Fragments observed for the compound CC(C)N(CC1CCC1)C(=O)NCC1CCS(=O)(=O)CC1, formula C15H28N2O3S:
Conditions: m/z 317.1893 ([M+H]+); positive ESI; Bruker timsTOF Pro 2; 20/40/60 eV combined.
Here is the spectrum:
high, > 30 %: [69.0700	81.0701	86.0603	147.0480	154.1231	317.1900]
mid, 5–30 %: [79.0545	128.1438	164.0742]
low, ≤ 5 %: [67.0544	112.0759	190.0525]
Collision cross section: 176.6
